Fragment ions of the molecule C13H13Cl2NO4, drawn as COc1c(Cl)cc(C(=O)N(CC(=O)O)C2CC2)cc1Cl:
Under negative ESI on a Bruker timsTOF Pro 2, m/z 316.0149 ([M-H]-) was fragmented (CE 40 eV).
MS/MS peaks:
159.948;91
179.985;100
180.993;17
186.972;16
187.943;9
188.952;8
192.991;12
196.016;9
198.959;28
206.002;15
213.983;50
214.966;16
220.017;47
221.024;29
227.963;100
227.999;33
Collision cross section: 171.3
